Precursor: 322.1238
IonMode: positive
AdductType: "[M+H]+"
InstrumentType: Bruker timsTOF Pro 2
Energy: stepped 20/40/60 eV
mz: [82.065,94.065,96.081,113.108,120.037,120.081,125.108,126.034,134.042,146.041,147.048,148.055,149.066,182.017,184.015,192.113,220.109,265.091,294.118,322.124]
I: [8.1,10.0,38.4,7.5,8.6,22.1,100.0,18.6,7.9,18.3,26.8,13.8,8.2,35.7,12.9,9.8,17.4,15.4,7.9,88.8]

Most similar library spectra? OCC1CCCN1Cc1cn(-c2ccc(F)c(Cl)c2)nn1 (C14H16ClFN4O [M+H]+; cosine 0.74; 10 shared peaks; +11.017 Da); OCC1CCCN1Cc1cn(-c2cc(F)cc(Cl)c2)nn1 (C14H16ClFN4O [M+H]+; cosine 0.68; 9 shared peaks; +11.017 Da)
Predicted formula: C15H17ClFN5
Structure, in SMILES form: Fc1ccc(-n2cc(CN3CCC4CNCC43)nn2)cc1Cl
Annotated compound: rac-4-{[(3aR,6aR)-octahydropyrrolo[2,3-c]pyrrol-1-yl]methyl}-1-(3-chloro-4-fluorophenyl)-1H-1,2,3-triazole
